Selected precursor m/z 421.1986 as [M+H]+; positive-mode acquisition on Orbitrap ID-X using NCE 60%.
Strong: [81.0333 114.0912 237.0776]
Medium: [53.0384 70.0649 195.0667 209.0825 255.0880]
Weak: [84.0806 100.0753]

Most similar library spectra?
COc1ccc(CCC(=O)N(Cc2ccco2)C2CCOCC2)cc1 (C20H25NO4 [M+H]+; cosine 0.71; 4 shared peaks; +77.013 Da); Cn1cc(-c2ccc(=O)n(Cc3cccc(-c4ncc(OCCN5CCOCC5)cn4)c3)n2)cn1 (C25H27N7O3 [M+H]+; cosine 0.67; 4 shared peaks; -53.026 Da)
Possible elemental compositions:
C22H24N6O3 (+0.8 ppm), C13H33ClN6O5S (-2.0 ppm), C18H28F3N4O2P (+2.7 ppm); 71 CHNOPSFCl formulas within 5 ppm
Molecular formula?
C22H24N6O3
Product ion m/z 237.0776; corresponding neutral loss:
C9H16N2O2
List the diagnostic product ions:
100.0753 = methylene-morpholinium
Give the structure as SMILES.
Nc1c(C(=O)NCc2ccco2)c2nc3ccccc3nc2n1CCN1CCOCC1
